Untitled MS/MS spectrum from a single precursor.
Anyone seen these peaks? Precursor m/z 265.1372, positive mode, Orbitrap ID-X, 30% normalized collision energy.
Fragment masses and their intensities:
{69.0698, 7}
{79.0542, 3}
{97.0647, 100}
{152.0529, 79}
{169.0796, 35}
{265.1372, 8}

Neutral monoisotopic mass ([M+H]+): 265.1372 - 1.0073 = 264.1299 Da
Filtering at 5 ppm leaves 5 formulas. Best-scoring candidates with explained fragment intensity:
C14H20N2OS +1.1 ppm, 100%
C13H22ClFO2 +2.6 ppm, 63%
C11H21FN2O2S -3.2 ppm, 65%
C12H22FO3P +3.3 ppm, 65%
m/z 152.0529 cannot arise from C12H22FO3P, but from C14H20N2OS it is readily C8H10NS+.
In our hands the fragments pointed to C14H20N2OS: +1.1 ppm, RDBE 6.
Main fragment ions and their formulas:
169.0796 C8H13N2S+, loss of C6H8O
152.0529 C8H10NS+, loss of C6H11NO
97.0647 C6H9O+, loss of C8H12N2S
79.0542 C6H7+, loss of C8H14N2OS
69.0698 C5H9+, loss of C9H12N2OS
Suggested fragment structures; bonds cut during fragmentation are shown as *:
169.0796 *NCc1nc2c(s1)CCCC2
152.0529 *Cc1nc2c(s1)CCCC2
97.0647 *C(=O)C1CC1(C)C
69.0698 *C1CC1(C)C
Identified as CC1(C)CC1C(=O)NCc1nc2c(s1)CCCC2 (molecular formula C14H20N2OS).
